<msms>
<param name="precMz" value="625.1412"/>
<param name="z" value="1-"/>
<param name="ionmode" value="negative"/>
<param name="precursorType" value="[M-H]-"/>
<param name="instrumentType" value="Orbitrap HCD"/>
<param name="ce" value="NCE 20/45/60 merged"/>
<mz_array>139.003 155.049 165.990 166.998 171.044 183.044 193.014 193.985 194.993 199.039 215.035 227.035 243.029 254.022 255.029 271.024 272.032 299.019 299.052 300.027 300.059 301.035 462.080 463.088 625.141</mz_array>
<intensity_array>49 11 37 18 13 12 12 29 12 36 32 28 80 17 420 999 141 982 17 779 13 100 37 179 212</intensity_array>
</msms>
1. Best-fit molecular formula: C27H30O17
2. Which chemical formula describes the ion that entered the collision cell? C27H29O17-
3. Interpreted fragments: 463.088 C21H19O12-, 462.080 C21H18O12-, 301.035 C15H9O7-, 300.027 C15H8O7-, 299.019 C15H7O7-, 272.032 C14H8O6-, 271.024 C14H7O6-, 255.029 C14H7O5-
4. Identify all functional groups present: phenol, alcohol, glycoside, benzene ring
5. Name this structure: Linocinamarin
6. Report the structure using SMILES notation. O=c1c(OC2OC(CO)C(O)C(O)C2O)c(-c2ccc(O)cc2)oc2c(OC3OC(CO)C(O)C(O)C3O)c(O)cc(O)c12
7. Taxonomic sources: Rhodiola rosea
